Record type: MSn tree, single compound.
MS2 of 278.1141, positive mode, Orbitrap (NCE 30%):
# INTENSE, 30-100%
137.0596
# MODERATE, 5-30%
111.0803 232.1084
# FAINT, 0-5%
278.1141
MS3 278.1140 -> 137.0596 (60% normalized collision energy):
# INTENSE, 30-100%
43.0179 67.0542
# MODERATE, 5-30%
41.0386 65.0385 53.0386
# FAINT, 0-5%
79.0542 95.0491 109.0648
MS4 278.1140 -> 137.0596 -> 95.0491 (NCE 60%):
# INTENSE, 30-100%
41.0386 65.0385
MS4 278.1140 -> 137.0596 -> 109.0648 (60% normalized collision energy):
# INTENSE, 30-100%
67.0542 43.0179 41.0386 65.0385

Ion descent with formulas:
C13H16N3O4+ -(C5H7N3O2)-> C8H9O2+ -(C2H2O)-> C6H7O+
C13H16N3O4+ -(C5H7N3O2)-> C8H9O2+ -(CO)-> C7H9O+
1. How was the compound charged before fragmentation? [M+H]+
2. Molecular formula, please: C13H15N3O4
3. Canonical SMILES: o1c(C)c(C)c(C(=O)Nc2cnn(CC(=O)O)c2)c1C
4. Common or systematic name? 2-[4-(2,4,5-trimethylfuran-3-amido)-1H-pyrazol-1-yl]acetic acid
